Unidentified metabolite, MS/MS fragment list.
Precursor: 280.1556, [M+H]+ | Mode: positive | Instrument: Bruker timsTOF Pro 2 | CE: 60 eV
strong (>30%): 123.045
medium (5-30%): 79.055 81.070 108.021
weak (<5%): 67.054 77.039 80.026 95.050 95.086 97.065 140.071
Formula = C15H21NO4
Smiles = CCc1ccc(C(=O)NC2(CC(=O)O)CCCCC2)o1
